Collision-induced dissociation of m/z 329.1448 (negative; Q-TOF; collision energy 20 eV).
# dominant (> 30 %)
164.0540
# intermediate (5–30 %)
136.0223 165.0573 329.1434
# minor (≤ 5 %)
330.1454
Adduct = [M-H]-
Formula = C17H22N4OS
Groups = urea, thioether, benzene ring, pyrazole
Smiles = Cc1[nH]ncc1CCCNC(=O)NC1CCSc2ccccc21
